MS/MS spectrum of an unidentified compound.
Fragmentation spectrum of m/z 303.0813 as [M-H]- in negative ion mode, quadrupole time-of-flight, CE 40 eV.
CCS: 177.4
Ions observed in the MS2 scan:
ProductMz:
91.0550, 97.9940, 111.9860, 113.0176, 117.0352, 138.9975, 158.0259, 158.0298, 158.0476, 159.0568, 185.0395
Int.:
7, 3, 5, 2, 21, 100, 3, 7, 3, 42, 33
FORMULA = C15H16N2O3S
SMILES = CCOC(=O)Cc1csc(NC(=O)Cc2ccccc2)n1
